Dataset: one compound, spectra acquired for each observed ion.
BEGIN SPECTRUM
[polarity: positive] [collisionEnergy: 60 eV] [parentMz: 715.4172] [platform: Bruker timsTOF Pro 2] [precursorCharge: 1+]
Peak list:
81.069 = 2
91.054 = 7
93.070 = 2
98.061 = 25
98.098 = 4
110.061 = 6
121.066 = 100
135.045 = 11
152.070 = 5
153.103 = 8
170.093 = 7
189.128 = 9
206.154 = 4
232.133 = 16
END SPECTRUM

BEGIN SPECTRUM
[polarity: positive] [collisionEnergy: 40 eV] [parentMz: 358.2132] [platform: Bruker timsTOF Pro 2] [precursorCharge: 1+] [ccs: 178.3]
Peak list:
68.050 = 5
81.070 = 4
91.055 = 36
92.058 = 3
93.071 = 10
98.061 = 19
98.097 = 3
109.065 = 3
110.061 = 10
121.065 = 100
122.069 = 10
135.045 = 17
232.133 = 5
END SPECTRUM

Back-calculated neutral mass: 357.2050 from 715.4172 as [2M+H]+; 357.2059 from 358.2132 as [M+H]+.
Identify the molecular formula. C20H27N3O3. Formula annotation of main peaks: from the [2M+H]+ precursor, 232.133 C14H18NO2+, 189.128 C13H17O+, 153.103 C8H13N2O+, 121.066 C8H9O+, 98.061 C5H8NO+. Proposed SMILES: c1(CNC(=O)NCC2(c3ccccc3OC)CCCC2)c(C)noc1C.
